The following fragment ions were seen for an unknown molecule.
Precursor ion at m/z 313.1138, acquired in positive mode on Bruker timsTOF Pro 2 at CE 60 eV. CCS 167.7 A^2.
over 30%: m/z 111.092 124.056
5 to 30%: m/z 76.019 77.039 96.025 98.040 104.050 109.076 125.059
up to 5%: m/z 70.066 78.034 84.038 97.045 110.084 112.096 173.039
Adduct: [M+H]+
Neutral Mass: 312.1056
Precursor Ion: C13H18FN4O2S+
Fragments: 124.056 C7H7FN+, 111.092 C6H11N2+, 96.025 C5H3FN+
Formula: C13H17FN4O2S
Rdbe: 7
Groups: sulfonamide, pyridine, pyrazole, aryl fluoride
Smiles: Cc1nn(C)c(C)c1S(=O)(=O)NC(C)c1ncccc1F
Name: N-[1-(3-fluoropyridin-2-yl)ethyl]-1,3,5-trimethyl-1H-pyrazole-4-sulfonamide
